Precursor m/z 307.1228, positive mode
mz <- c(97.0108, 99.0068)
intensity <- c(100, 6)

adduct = [M+H]+
neutral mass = 306.1150
formula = C14H18N4O2S
groups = ester, methoxy, tertiary amine, piperidine, thiophene
smiles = COC(=O)c1cn(C2CCN(Cc3cccs3)CC2)nn1
instrument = Bruker timsTOF Pro 2
collision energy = 40 eV
ccs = 172.3
